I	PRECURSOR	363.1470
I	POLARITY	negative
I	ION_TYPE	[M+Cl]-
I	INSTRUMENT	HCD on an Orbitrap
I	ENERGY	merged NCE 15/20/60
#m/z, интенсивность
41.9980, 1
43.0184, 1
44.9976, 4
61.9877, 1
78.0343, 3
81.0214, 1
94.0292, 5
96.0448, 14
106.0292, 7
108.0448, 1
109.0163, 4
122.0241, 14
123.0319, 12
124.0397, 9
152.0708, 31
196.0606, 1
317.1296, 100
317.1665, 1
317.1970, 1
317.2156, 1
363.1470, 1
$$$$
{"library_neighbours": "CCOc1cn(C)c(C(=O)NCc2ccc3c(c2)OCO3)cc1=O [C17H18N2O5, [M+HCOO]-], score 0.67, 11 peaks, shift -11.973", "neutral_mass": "328.1787", "candidate_formulas": "C15H28F3O2P (-0.9 ppm), C16H28ClF3O (-1.5 ppm), C9H22F2N8O3 (-2.1 ppm), C12H29FN4OS2 (+2.8 ppm), C19H24N2O3 (-3.3 ppm); 18 CHNOPSFCl formulas within 5 ppm", "formula": "C19H24N2O3", "fragments": "122.0241 C6H4NO2-, 106.0292 C6H4NO-, 96.0448 C5H6NO-, 94.0292 C5H4NO-", "smiles": "CC(C)(C)c1ccc(C(=O)NCCCNC(=O)c2ccco2)cc1", "name": "N-{3-[(4-tert-butylbenzoyl)amino]propyl}-2-furamide"}
